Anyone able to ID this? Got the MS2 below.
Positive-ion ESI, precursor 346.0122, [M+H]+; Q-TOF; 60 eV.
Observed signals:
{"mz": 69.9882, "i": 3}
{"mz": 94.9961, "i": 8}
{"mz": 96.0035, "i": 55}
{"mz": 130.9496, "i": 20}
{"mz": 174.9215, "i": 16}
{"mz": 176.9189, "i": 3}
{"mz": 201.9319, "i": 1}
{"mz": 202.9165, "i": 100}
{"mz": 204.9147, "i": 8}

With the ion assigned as [M+H]+, the free molecule has mass 346.0122 - 1.0073 = 345.0049.
Allowing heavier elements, C13H16BrNO3S fits at +4.3 ppm (RDBE 6).
Assigned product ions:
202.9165 C6H4BrOS+, loss of C7H13NO2
174.9215 C5H4BrS+, loss of C8H13NO3
96.0035 C5H4S+, loss of C8H13BrNO3
94.9961 C5H3S+, loss of C8H14BrNO3
Matched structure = 6-(4-bromo-5-methylthiophene-2-carbonyl)-2,9-dioxa-6-azaspiro[4.5]decane, C13H16BrNO3S, Cc1sc(C(=O)N2CCOCC23CCOC3)cc1Br
